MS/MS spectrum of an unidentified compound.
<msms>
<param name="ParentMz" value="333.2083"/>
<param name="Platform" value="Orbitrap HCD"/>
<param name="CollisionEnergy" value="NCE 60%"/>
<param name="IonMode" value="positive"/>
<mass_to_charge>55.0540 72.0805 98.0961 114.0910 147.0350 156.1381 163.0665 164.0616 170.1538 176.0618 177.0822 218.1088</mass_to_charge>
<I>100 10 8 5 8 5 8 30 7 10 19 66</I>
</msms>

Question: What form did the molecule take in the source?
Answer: [M+H]+
Question: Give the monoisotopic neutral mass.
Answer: 332.2012
Question: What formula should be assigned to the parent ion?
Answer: C18H26FN4O+
Question: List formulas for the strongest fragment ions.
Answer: 218.1088 C12H13FN3+; 164.0616 C8H7FN3+; 55.0540 C4H7+
Question: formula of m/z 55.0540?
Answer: C4H7+
Question: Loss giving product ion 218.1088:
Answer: C6H13NO
Question: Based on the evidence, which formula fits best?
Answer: C18H25FN4O
Question: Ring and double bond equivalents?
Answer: 8
Question: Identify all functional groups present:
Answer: tertiary amine, aniline nitrogen, benzene ring, morpholine, pyrimidine, aryl fluoride
Question: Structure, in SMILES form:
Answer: CC1CN(C(C)(C)CNc2ncnc3ccc(F)cc23)CC(C)O1
